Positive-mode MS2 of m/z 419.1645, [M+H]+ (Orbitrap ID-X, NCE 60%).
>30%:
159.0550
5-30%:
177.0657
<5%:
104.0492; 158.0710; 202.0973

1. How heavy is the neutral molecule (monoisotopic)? 418.1576
2. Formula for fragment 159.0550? C9H7N2O+
3. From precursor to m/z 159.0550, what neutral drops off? C13H16N4S
4. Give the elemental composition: C22H22N6OS
5. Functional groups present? amide, benzene ring, pyridine, piperazine, pyrazole, thiazole
6. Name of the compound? 1-METHYL-3-{4-[5-(4-METHYL-1,3-THIAZOL-2-YL)PYRIDIN-2-YL]PIPERAZINE-1-CARBONYL}-1H-INDAZOLE
7. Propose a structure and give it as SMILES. Cc1csc(-c2ccc(N3CCN(C(=O)c4nn(C)c5ccccc45)CC3)nc2)n1
